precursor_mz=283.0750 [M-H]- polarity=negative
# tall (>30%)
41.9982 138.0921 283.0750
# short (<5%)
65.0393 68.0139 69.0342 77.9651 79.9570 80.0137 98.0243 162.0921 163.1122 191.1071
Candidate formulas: C11H18ClFO5 (-1.4 ppm), C12H16N2O4S (-2.8 ppm), C13H17O5P (+3.2 ppm), C12H19ClF2OS (+3.4 ppm), C10H10F2N6O2 (-3.7 ppm); 20 CHNOPSFCl formulas within 5 ppm. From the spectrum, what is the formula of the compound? C12H16N2O4S. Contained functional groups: amide; sulfonamide. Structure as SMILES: C1C2CCC1C(C(=O)NS(=O)(=O)Cc1ccon1)C2. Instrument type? Orbitrap ID-X. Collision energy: merged NCE 20/45/60.
